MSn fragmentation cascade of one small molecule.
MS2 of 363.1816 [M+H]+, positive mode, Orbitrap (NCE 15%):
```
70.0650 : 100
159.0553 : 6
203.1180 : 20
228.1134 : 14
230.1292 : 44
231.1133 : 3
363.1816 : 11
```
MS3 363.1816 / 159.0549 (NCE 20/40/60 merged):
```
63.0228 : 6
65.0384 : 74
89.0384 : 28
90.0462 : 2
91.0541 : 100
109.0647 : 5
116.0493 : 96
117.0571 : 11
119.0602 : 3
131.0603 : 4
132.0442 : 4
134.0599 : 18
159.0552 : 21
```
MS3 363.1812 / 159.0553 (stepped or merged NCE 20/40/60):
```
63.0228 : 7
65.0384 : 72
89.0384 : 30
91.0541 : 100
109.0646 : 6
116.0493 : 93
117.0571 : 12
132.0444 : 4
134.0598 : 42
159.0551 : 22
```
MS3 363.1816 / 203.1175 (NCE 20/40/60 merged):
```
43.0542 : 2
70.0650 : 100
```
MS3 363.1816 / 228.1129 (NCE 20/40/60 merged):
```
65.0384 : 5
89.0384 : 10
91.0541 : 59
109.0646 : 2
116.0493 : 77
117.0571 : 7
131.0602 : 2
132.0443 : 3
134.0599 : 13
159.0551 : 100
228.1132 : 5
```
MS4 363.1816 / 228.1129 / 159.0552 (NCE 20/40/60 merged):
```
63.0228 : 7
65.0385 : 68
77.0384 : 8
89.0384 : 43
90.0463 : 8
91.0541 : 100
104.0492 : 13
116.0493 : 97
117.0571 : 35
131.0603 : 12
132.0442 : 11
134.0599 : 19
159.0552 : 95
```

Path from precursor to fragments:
C21H23N4O2+, minus C12H16N2O gives C9H7N2O+
C21H23N4O2+, minus C12H16N2O gives C9H7N2O+
C21H23N4O2+, minus C9H8N2O gives C12H15N2O+
C21H23N4O2+, minus C8H9NO gives C13H14N3O+, minus C4H7N gives C9H7N2O+
Composition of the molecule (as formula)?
C21H22N4O2
What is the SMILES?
Cc1ccc(NC(=O)N2CCCC2c2nc(-c3ccccc3C)no2)cc1
